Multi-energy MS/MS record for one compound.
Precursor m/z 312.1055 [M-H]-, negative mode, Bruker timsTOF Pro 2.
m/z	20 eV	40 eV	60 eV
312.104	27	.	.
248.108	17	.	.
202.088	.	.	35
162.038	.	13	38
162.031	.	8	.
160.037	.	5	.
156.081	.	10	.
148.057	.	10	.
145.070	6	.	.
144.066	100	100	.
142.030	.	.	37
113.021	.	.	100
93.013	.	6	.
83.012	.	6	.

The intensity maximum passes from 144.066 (C6H10NO3-) at low energy to 113.021 (C6H3F2-) at high energy.
Major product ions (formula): 248.108 C14H15FNO2-, 144.066 C6H10NO3-, 113.021 C6H3F2-. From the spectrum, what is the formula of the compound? C15H17F2NO4. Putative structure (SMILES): O=C(O)CC1COCCN1C(=O)CCc1cccc(F)c1F.
